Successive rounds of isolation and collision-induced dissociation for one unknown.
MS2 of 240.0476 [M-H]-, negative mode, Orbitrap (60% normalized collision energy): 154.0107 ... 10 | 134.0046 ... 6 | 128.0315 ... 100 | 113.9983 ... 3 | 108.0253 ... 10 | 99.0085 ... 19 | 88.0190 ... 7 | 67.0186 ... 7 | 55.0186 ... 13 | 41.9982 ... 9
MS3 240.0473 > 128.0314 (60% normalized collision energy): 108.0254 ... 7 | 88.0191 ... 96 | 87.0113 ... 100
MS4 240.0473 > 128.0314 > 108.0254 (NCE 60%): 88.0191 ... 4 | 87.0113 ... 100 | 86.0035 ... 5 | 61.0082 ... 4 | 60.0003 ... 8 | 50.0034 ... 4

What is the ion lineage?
C11H8F2NO3- -(C5H4O3)-> C6H4F2N- -(FH)-> C6H3FN-
Formula: C11H9F2NO3
Smiles: O=C(O)C1CC(=O)N(c2cc(F)cc(F)c2)C1
